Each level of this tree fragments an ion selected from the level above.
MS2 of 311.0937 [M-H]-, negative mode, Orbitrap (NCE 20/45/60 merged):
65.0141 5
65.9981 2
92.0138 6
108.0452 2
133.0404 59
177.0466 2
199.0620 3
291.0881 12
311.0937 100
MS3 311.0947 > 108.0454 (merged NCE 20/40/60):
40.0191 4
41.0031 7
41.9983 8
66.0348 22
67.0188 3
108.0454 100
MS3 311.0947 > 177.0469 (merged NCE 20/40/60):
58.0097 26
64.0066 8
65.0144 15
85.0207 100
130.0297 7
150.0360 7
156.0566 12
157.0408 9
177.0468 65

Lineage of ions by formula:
C16H12FN4O2- -(C10H6FN3O)-> C6H6NO-
1. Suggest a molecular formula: C16H13FN4O2
2. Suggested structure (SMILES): Oc1cccc(Nc2ncc(F)c(Nc3cccc(O)c3)n2)c1
